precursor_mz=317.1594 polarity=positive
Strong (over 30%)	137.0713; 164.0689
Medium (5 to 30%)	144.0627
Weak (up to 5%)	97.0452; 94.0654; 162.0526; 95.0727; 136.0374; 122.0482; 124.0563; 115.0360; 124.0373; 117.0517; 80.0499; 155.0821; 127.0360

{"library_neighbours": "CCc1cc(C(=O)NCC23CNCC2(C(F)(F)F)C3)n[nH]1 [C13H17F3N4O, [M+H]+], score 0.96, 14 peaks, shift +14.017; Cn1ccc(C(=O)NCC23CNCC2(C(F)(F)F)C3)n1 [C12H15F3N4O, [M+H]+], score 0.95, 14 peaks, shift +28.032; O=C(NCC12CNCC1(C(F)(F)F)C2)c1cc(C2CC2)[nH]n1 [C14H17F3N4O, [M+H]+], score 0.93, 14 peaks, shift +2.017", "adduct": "[M+H]+", "neutral_mass": "316.1511", "candidate_formulas": "C10H25ClN4O5 (+2.5 ppm), C14H19F3N4O (+3.3 ppm), C16H20N4O3 (-4.5 ppm), C13H21FN4O4 (-8.1 ppm), C9H22F2N6O2S (+8.9 ppm); 38 CHNOPSFCl formulas within 10 ppm", "formula": "C14H19F3N4O", "smiles": "CC(C)c1cc(C(=O)NCC23CNCC2(C(F)(F)F)C3)n[nH]1", "instrument": "Bruker timsTOF Pro 2", "collision_energy": "40 eV"}
